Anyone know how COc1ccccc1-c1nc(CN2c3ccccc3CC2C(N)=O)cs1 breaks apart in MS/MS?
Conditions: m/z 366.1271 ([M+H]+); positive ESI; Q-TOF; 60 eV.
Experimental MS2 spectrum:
70.9961=27; 77.0395=4; 106.0664=7; 107.0499=69; 115.0549=5; 118.0657=4; 130.0655=4; 133.0530=4
134.0609=100; 144.0570=4; 160.0762=7; 170.0606=5; 189.0254=7; 204.0484=30
